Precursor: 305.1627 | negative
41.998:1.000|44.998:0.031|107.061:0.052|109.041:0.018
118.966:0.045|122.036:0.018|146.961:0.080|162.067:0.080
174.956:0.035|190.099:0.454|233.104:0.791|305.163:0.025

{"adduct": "[M-H]-", "neutral_mass": "306.1692", "candidate_formulas": "C15H22N4O3 (+2.6 ppm), C13H27N2O4P (-2.8 ppm), C13H24F2N4S (+3.3 ppm), C14H27ClN2O3 (-3.4 ppm), C15H30O2S2 (+4.1 ppm); 6 CHNOPSFCl formulas within 5 ppm", "formula": "C15H22N4O3", "fragments": "233.104 C11H13N4O2-; 190.099 C10H12N3O-; 41.998 CNO-", "diagnostic_ions": "41.998 = cyanate", "groups": "carbamate, piperidine, pyrimidine", "smiles": "Cc1cc(=O)[nH]c(N2CCCC(NC(=O)OCC3CC3)C2)n1", "instrument": "Orbitrap ID-X, MSn scans merged into one pseudo-MS2", "collision_energy": "NCE 15/20/40/60 merged"}
